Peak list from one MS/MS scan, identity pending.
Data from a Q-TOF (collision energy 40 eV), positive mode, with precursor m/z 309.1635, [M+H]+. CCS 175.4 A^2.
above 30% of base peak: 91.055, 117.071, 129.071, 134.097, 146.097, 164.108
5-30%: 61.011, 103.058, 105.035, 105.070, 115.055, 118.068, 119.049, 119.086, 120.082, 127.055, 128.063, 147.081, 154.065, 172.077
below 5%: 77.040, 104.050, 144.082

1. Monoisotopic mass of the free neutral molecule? 308.1558
2. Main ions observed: 164.108 C10H14NO+, 146.097 C10H12N+, 134.097 C9H12N+, 129.071 C10H9+, 128.063 C10H8+, 117.071 C9H9+, 103.058 C5H11S+, 91.055 C7H7+
3. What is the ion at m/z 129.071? C10H9+
4. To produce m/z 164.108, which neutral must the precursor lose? C6H11NOS
5. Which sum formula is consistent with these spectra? C16H24N2O2S
6. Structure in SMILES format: CCC(CSC)NC(=O)NC1CCOC1c1ccccc1
